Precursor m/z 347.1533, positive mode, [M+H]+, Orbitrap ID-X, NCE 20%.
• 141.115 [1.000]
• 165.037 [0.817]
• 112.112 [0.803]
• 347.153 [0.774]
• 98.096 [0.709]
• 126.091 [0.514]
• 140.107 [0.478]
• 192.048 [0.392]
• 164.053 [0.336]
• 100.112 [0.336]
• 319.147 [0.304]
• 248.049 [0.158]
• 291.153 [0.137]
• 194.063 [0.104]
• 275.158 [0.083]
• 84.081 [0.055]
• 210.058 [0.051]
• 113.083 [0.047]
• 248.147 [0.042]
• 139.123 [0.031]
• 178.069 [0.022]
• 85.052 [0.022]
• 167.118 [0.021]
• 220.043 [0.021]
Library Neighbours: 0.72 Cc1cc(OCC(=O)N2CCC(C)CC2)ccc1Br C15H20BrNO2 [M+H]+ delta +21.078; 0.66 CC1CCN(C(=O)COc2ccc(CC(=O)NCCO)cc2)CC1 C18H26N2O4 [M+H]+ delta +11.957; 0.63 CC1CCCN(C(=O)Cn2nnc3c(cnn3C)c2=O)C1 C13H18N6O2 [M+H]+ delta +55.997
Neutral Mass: 346.1463
Formula: C17H22N4O2S
Groups: amide, piperidine, thiophene
Smiles: CC1CCN(C(=O)Cn2nnc3sc4c(c3c2=O)CCCC4)CC1
